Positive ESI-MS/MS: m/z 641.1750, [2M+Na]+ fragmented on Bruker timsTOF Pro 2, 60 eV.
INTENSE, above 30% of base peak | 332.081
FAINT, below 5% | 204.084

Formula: C14H13F2N3O3
Rdbe: 9
Name: N-[5-(2,6-difluorophenyl)-1H-pyrazol-3-yl]-1,4-dioxane-2-carboxamide
Smiles: O=C(Nc1cc(-c2c(F)cccc2F)[nH]n1)C1COCCO1
